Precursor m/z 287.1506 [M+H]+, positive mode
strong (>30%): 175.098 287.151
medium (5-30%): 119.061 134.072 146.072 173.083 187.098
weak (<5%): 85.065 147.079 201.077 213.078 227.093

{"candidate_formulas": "C15H18N4O2 (+1.2 ppm), C12H22ClF3N2 (+3.4 ppm), C9H20F2N4O4 (-6.8 ppm), C8H23FN6S2 (+8.2 ppm); 24 CHNOPSFCl formulas within 10 ppm", "formula": "C15H18N4O2", "rdbe": "9", "groups": "amide, benzene ring", "name": "N-[4-(1-methyl-1H-1,2,4-triazol-3-yl)phenyl]oxane-3-carboxamide", "smiles": "C1COCC(C(=O)Nc2ccc(-c3ncn(C)n3)cc2)C1", "instrument": "Bruker timsTOF Pro 2", "collision_energy": "20/40/60 eV combined", "ccs": "176.8"}
